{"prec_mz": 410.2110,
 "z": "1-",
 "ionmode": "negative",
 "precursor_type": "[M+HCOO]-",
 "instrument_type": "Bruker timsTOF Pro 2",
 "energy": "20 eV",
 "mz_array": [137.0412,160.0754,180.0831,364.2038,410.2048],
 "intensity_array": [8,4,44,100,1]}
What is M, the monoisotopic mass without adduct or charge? 365.2115. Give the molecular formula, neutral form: C19H28FN3O3. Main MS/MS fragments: 364.2038 C19H27FN3O3-; 180.0831 C10H11FNO-; 160.0754 C10H10NO-; 137.0412 C8H6FO-. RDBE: 7. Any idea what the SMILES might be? CN(C)C1(CNC(=O)N2CCOC(c3cccc(F)c3)C2)CCOCC1.
